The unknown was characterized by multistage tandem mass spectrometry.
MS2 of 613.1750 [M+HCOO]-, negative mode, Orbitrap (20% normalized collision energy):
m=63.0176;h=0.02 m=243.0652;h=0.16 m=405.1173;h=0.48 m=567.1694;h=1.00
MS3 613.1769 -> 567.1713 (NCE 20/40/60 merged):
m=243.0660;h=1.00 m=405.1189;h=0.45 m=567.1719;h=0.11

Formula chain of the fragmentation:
C27H33O16- -(CH2O2)-> C26H31O14-
Which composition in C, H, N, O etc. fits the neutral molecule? C26H32O14. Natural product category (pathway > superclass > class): Shikimates and Phenylpropanoids > Stilbenoids > Monomeric stilbenes. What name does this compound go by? Mulberroside A. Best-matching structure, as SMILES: O1C(CO)C(O)C(O)C(O)C1Oc1ccc(C=Cc2cc(O)cc(OC3OC(CO)C(O)C(O)C3O)c2)c(O)c1. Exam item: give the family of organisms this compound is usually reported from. Moraceae.
